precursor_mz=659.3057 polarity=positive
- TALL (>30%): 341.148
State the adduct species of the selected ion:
[2M+Na]+
Computed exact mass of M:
318.1580
Anyone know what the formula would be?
C17H22N2O4
Assigned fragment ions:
341.148 C17H22N2NaO4+
Which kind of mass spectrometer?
Bruker timsTOF Pro 2
Collision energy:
stepped 20/40/60 eV
CCS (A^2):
254.0
